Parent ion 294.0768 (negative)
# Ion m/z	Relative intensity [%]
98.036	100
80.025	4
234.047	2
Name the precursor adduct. [M-H]-. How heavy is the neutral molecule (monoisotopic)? 295.0836. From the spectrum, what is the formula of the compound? C12H14ClN5O2. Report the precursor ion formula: C12H13ClN5O2-. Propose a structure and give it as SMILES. COC(CNC(=O)Cn1cnnn1)c1cccc(Cl)c1. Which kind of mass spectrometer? Bruker timsTOF Pro 2. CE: 20 eV. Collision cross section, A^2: 167.6.
